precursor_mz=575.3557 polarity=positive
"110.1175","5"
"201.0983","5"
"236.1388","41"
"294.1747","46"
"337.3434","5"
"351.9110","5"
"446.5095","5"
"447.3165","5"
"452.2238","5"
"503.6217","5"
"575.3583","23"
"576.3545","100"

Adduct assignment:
[2M+H]+
Exact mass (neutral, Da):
287.1746
Give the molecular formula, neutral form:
C15H21N5O
In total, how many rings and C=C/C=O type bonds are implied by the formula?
8
Instrument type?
Bruker timsTOF Pro 2
CE:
stepped 20/40 eV
Collision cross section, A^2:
226.7
